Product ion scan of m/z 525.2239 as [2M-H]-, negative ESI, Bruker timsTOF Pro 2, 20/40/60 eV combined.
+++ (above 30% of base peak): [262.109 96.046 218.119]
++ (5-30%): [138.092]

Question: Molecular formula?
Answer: C14H17NO4
Question: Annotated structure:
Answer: O=C(CC1CC=CCC1)NCc1ccc(C(=O)O)o1
